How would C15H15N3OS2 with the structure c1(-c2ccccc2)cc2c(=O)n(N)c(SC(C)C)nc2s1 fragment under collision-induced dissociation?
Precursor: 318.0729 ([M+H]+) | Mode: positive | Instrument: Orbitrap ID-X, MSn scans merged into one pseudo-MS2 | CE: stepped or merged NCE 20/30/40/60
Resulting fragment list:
(145.0106 3)
(146.0184 4)
(156.0443 3)
(158.0183 2)
(172.0216 8)
(200.0164 12)
(201.0243 3)
(231.0045 5) <C11H7N2S2+>
(243.9884 6) <C12H6NOS2+>
(258.9992 9) <C12H7N2OS2+>
(276.0258 100) <C12H10N3OS2+>
(318.0729 22) <C15H16N3OS2+>
